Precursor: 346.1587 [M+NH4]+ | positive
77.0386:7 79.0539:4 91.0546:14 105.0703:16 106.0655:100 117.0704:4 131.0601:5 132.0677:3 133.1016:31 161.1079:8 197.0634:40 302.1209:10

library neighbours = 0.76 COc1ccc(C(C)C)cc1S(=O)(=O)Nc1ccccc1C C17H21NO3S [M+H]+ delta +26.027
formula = C18H20N2O2S
precursor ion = C18H24N3O2S+
fragments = 197.0634 C10H13O2S+, 133.1016 C10H13+, 106.0655 C7H8N+
name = 4-tert-butyl-N-(cyanomethyl)-N-phenylbenzene-1-sulfonamide
smiles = CC(C)(C)c1ccc(S(=O)(=O)N(CC#N)c2ccccc2)cc1
instrument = Bruker timsTOF Pro 2
collision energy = 20/40/60 eV combined
ccs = 187.7
